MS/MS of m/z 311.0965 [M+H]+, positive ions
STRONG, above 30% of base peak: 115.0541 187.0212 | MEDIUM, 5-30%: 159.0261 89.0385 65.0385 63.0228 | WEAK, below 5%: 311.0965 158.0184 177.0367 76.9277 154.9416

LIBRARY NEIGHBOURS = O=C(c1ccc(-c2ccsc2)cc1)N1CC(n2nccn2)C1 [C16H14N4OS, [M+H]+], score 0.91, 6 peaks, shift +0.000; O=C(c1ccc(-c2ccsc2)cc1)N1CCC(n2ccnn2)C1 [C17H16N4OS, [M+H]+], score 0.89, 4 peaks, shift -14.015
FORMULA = C16H14N4OS
GROUPS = amide, benzene ring, thiophene
SMILES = O=C(c1ccc(-c2cccs2)cc1)N1CC(n2ccnn2)C1
INSTRUMENT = Orbitrap ID-X, MSn scans merged into one pseudo-MS2
COLLISION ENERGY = merged NCE 15/20/40/60
